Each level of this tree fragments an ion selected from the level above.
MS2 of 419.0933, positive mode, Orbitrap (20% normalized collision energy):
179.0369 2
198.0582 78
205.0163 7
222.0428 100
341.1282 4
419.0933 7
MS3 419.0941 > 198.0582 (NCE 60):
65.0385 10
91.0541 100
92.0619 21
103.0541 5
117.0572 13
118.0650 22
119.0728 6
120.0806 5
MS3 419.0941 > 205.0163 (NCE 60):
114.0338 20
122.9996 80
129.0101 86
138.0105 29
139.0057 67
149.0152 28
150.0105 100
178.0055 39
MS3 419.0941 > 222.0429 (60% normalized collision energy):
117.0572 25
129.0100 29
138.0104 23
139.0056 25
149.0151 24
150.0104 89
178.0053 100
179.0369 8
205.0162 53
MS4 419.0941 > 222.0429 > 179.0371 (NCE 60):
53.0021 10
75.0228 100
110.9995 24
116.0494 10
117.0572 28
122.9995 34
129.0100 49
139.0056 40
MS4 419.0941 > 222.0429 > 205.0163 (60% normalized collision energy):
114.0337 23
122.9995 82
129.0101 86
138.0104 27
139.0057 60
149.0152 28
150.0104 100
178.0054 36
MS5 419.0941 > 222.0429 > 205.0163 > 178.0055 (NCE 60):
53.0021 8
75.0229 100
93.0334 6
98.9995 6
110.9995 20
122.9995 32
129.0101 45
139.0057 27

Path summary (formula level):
C19H20ClN4O3S+ -(C10H8ClN3O)-> C9H12NO2S+
C19H20ClN4O3S+ -(C9H14N2O2S)-> C10H6ClN2O+
C19H20ClN4O3S+ -(C9H11NO2S)-> C10H9ClN3O+ -(CHNO)-> C9H8ClN2+
C19H20ClN4O3S+ -(C9H11NO2S)-> C10H9ClN3O+ -(H3N)-> C10H6ClN2O+ -(CHN)-> C9H5ClNO+
Adduct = [M+H]+
Formula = C19H19ClN4O3S
Smiles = CC(NC(=O)c1cn[nH]c1-c1ccc(Cl)cc1)c1cccc(NS(C)(=O)=O)c1
